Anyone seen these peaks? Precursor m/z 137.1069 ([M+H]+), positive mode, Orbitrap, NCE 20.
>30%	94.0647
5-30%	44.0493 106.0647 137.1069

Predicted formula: C8H12N2. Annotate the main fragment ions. 106.0647 C7H8N+; 94.0647 C6H8N+; 44.0493 C2H6N+. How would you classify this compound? Organonitrogen compounds / Amines. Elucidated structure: CNCCc1ccccn1. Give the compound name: betahistine. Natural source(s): Caenorhabditis elegans.
